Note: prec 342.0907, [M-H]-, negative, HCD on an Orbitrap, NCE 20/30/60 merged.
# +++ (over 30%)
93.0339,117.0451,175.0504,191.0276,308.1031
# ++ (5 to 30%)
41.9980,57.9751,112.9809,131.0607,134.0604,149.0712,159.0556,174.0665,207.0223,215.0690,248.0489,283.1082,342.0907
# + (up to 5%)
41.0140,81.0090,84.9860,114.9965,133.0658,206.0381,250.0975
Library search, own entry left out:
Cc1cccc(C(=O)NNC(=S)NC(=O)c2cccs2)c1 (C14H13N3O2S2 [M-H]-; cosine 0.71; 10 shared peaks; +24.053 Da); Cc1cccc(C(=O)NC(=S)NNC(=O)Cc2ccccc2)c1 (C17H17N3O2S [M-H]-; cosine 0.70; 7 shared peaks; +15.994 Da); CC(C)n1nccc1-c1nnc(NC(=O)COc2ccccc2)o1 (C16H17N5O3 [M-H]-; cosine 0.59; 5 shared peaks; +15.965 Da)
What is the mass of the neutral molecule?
343.0991
Formula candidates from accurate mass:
C11H20Cl2FN5O2 (+0.5 ppm), C10H20ClFN5O3P (+1.0 ppm), C17H17N3O3S (-3.2 ppm), C11H22ClN3O5S (+3.2 ppm), C10H22N3O6PS (+3.7 ppm); 39 CHNOPSFCl formulas within 5 ppm
Molecular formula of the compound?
C17H17N3O3S
Identify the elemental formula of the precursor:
C17H16N3O3S-
Which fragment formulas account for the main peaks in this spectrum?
248.0489 C11H10N3O2S-, 207.0223 C9H7N2O2S-, 191.0276 C9H7N2OS-, 149.0712 C8H9N2O-, 117.0451 C7H5N2-, 112.9809 C3HN2OS-, 93.0339 C6H5O-, 57.9751 CNS-
What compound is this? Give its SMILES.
Cc1ccc(C(=O)NNC(=S)NC(=O)COc2ccccc2)cc1
